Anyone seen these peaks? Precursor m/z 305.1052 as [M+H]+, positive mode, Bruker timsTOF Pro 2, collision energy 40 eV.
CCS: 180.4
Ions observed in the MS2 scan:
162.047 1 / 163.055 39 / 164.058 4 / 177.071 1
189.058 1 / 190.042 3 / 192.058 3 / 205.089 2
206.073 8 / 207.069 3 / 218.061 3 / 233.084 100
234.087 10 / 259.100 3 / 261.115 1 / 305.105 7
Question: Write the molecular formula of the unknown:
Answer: C14H13FN4O3
Question: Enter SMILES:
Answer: O=C(NC1CC(C(=O)O)C1)c1ccc(-n2cncn2)c(F)c1
